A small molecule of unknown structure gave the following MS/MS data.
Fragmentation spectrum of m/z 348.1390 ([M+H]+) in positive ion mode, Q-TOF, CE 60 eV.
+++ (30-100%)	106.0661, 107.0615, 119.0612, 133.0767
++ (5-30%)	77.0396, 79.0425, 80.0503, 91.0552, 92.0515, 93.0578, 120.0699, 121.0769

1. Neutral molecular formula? C17H21N3O3S
2. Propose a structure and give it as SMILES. COc1ccc(C)cc1S(=O)(=O)N1CCNCC1c1cccnc1
